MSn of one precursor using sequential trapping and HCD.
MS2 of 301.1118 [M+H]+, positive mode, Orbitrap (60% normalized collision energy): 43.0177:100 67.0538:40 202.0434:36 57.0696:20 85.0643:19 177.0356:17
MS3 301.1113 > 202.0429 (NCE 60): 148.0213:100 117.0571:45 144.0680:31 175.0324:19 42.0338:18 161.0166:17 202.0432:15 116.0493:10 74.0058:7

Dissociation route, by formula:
C15H17N4OS+ -(C5H9NO)-> C10H8N3S+
Neutral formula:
C15H16N4OS
Annotated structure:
N#CCSc1nc(NCC2CCCO2)c2ccccc2n1
